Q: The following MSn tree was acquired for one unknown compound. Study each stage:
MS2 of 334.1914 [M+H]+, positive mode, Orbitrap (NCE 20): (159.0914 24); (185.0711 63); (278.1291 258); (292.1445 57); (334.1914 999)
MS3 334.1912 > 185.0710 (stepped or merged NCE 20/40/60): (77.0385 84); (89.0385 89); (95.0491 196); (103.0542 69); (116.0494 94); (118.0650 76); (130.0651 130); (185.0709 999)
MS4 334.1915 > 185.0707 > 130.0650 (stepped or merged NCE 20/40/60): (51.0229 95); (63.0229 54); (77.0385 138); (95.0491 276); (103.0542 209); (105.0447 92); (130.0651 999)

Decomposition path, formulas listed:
C21H24N3O+ -(C10H15N)-> C11H9N2O+ -(C2HNO)-> C9H8N+
Provide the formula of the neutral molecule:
C21H23N3O
Output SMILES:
Cc1c(C(=O)Nc2ccc(C(C)(C)C)cc2)cnn1-c1ccccc1
Annotated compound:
N-(4-tert-butylphenyl)-5-methyl-1-phenylpyrazole-4-carboxamide
